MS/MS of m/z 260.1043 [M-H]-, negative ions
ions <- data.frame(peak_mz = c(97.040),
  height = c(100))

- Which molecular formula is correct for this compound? C13H15N3O3
- Deduce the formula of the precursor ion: C13H14N3O3-
- Which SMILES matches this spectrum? Cc1noc(CN(C)C(C(=O)O)c2ccccc2)n1
- Instrument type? Bruker timsTOF Pro 2
- CE: 20 eV
- CCS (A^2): 251.2
